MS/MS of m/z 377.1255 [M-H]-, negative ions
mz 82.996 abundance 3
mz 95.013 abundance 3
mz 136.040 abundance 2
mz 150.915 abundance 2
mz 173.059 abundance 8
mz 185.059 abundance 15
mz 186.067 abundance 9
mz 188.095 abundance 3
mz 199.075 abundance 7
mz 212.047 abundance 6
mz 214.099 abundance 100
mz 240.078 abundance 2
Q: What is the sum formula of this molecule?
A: C20H18N4O4
Q: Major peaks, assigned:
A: 214.099 C12H12N3O-, 212.047 C11H6N3O2-, 199.075 C11H9N3O-, 186.067 C10H8N3O-, 185.059 C10H7N3O-, 173.059 C9H7N3O-
Q: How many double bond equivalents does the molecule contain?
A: 14
Q: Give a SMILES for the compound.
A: O=C(Nc1ccc2c(c1)OCO2)Nc1ccc2nc3n(c(=O)c2c1)CCCC3
Q: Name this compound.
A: 3-(2H-1,3-BENZODIOXOL-5-YL)-1-{11-OXO-6H,7H,8H,9H,11H-PYRIDO[2,1-B]QUINAZOLIN-2-YL}UREA
Q: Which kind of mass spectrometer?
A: Orbitrap ID-X
Q: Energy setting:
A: NCE 60
